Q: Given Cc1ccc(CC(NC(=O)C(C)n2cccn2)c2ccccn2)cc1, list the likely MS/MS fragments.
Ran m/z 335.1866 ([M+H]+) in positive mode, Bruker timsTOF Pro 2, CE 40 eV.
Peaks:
95.0613 7 C5H7N2+
107.0611 3 C6H7N2+
119.0612 4 C7H7N2+
147.0558 4 C8H7N2O+
162.0795 9 C9H10N2O+
180.0817 9 C13H10N+
181.0892 37 C13H11N+
194.0973 6 C14H12N+
196.1128 100 C14H14N+
